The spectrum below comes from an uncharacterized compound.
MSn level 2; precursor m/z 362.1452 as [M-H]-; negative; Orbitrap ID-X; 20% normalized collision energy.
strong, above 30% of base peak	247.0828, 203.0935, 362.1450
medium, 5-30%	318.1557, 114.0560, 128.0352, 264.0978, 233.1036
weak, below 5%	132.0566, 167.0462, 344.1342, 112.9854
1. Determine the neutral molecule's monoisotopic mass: 363.1543
2. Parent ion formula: C16H20N5O5-
3. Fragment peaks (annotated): 318.1557 C15H20N5O3-; 247.0828 C11H11N4O3-; 203.0935 C10H11N4O-
4. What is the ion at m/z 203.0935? C10H11N4O-
5. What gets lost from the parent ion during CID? CO2 (carbon dioxide) to 318.1557
6. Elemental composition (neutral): C16H21N5O5
7. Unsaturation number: 9
8. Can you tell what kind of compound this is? Organic Polymers > Polypeptides
9. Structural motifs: carboxylic acid, amide, lactam, pyrrolidine, imidazole
10. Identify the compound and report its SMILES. O=C1CCC(C(=O)NC(Cc2cnc[nH]2)C(=O)N2CCCC2C(=O)O)N1
11. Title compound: Pglu-his-pro
